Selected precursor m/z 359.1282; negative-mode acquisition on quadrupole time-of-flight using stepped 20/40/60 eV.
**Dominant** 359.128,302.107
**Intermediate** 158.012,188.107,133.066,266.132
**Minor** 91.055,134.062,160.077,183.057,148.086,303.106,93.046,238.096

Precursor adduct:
[M-H]-
Give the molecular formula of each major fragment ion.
188.107 C12H14NO-; 158.012 C5H5ClN3O-; 133.066 C9H9O-; 91.055 C7H7-
From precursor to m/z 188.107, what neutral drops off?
C6H6ClN3O
Formula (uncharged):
C18H21ClN4O2
Please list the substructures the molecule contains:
amide; aniline nitrogen; benzene ring; piperidine; aryl chloride
Assigned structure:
Cc1ccccc1C(=O)NC1CCN(c2cnn(C)c(=O)c2Cl)CC1
What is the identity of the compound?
N-[1-(5-chloro-1-methyl-6-oxo-1,6-dihydropyridazin-4-yl)piperidin-4-yl]-2-methylbenzamide
